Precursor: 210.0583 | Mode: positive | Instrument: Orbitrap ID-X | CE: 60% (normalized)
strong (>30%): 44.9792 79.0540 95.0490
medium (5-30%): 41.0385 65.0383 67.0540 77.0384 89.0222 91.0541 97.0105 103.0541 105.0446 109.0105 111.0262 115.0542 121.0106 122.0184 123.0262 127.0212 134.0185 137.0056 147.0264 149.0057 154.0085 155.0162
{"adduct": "[M+H]+", "fragments": "155.0162 C7H7O2S+, 134.0185 C8H6S+, 127.0212 C6H7OS+, 97.0105 C5H5S+, 41.0385 C3H5+", "formula": "C10H11NO2S", "smiles": "O=C(O)c1cc2c(s1)CN(C1CC1)C2", "name": "5-cyclopropyl-5,6-dihydro-4H-thieno[2,3-c]pyrrole-2-carboxylic acid"}
